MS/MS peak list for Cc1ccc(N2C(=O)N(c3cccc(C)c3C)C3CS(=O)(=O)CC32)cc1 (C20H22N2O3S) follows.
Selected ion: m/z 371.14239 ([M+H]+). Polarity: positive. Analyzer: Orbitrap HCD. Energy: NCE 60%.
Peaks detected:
Strong (30-100%) at m/z 118.06469 [C8H8N+] / 132.08032 [C9H10N+] / 158.09598 [C11H12N+].
Medium (5-30%) at m/z 91.05383 [C7H7+] / 105.06947 [C8H9+] / 117.05688 [C8H7N+] / 130.06471 [C9H8N+] / 131.07253 [C9H9N+] / 144.08037 [C10H10N+] / 145.08818 [C10H11N+] / 146.09599 [C10H12N+] / 159.10378 [C11H13N+].
